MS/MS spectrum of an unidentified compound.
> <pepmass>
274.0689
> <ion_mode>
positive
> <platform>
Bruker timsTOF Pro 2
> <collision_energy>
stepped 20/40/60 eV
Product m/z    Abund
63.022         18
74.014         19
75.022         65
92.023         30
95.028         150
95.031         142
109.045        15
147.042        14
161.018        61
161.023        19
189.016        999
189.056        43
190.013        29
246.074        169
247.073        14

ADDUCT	[M+H-H2O]+
FORMULA	C12H12F3NO4
GROUPS	carboxylic acid; amide; benzene ring; trifluoromethyl
SMILES	FC(F)(F)Oc1cccc(C(=O)N(C)C(C)C(=O)O)c1
